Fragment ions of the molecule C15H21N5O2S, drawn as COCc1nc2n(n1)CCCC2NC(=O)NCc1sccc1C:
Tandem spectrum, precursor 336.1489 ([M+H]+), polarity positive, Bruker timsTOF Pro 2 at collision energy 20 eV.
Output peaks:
high [30-100%] at m/z 336.1495 / 183.1247 / 111.0270.
mid [5-30%] at m/z 287.0977 / 238.1302 / 209.1041 / 166.0983 / 151.0982.
low [0-5%] at m/z 304.1231 / 226.1305 / 177.0778.
